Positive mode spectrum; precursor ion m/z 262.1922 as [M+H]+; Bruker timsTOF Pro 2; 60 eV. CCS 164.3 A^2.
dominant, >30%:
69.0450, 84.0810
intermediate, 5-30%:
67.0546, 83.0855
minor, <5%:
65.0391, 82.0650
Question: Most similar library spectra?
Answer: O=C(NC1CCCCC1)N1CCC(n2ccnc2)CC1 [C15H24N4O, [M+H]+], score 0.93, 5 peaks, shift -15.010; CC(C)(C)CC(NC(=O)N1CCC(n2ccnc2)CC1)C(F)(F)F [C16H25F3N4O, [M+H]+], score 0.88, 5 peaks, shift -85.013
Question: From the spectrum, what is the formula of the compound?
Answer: C15H23N3O
Question: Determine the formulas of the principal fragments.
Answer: 84.0810 C5H10N+, 83.0855 C6H11+, 69.0450 C3H5N2+, 67.0546 C5H7+
Question: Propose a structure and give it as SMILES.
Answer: O=C(NC1CCCC1n1ccnc1)C1CCCCC1
